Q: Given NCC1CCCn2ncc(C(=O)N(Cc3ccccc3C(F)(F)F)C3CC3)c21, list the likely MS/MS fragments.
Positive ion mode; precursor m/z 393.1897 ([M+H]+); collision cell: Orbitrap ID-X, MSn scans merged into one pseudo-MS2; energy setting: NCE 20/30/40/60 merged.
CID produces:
mz,INTENSITY,assignment
83.0291,0.08,
89.0385,0.04,C7H5+
95.0603,0.18,C5H7N2+
109.0448,0.39,C7H6F+
116.0494,0.05,C8H6N+
122.0713,0.31,C6H8N3+
133.0761,0.08,C8H9N2+
135.0440,0.03,
136.0557,0.10,
150.1026,0.34,C8H12N3+
159.0416,0.78,C8H6F3+
160.0869,0.04,C9H10N3+
178.0975,1.00,C9H12N3O+
196.0932,0.05,C11H12F2N+
216.0995,0.70,C11H13F3N+
393.1891,0.04,C20H24F3N4O+
